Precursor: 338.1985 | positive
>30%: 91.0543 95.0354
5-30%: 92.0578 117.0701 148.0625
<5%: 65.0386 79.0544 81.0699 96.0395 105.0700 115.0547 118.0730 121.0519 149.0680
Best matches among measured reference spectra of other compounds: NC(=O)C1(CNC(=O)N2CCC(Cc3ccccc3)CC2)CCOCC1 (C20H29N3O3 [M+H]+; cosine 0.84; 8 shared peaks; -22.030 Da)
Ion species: [M+H]+
Which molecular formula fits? C19H23N5O
Structure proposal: COCc1cc(NCC2(c3ccccc3)CCCC2)n2ncnc2n1
Instrument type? Bruker timsTOF Pro 2
Which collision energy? 60 eV
Collision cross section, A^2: 178.4
